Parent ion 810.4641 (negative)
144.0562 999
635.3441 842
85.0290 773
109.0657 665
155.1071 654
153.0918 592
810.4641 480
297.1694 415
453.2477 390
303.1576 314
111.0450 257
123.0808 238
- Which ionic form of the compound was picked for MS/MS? [M-H]-
- Candidate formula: C43H65N5O10
- Translate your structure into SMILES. CCC1OC(=O)C(C)C(=O)C(C)C(OC2OC(C)CC(N(C)C)C2O)C(C)(OC)CC(C)C(=O)C(C)C2N(CCCCn3cnc(-c4cccnc4)c3)C(=O)OC12C
- Structure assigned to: Telithromycin
- Which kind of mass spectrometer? Orbitrap ID-X, MSn scans merged into one pseudo-MS2
- CE: stepped or merged NCE 20/30/40/60
